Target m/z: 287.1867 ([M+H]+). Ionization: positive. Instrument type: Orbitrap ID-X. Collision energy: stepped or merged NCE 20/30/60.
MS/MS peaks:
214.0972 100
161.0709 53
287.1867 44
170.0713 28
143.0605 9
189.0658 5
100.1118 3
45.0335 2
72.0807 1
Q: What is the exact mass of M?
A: 286.1794
Q: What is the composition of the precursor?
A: C16H23N4O+
Q: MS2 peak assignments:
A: 214.0972 C12H12N3O+, 170.0713 C10H8N3+, 143.0605 C9H7N2+, 100.1118 C6H14N+
Q: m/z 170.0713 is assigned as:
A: C10H8N3+
Q: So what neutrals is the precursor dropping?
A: C4H11N (diethylamine) to 214.0972
Q: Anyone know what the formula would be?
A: C16H22N4O
Q: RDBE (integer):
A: 8
Q: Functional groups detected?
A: amide, tertiary amine, aniline nitrogen, benzene ring, pyridine
Q: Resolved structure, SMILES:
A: C(CN(CC)CC)NC(=O)c1ccc2cc(N)ccc2n1
Q: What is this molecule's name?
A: 6-amino-N-(2-(diethylamino)ethyl)quinoline-2-carboxamide
